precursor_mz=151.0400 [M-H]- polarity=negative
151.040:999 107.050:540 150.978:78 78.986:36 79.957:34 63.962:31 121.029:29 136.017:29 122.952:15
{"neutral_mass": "152.0473", "formula": "C8H8O3", "fragments": "107.050 C7H7O-", "class": "Benzenoids > Benzene and substituted derivatives", "smiles": "O=C(O)C(O)c1ccccc1", "name": "mandelic acid", "reported_from": "Pisolithus tinctorius, Pisolithus arhizus, Prunus zippeliana and others", "instrument": "Orbitrap ID-X", "collision_energy": "NCE 15/20/60 merged"}
